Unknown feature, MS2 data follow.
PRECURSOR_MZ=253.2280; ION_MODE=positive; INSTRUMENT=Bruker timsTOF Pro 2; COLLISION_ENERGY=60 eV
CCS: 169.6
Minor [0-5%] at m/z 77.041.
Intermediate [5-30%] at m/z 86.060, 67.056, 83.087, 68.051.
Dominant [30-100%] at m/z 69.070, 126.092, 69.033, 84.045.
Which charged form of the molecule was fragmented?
[M+H]+
Predicted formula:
C15H28N2O
Name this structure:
4-amino-N-cyclopropyl-N-(4-ethylcyclohexyl)butanamide
Which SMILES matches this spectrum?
CCC1CCC(N(C(=O)CCCN)C2CC2)CC1
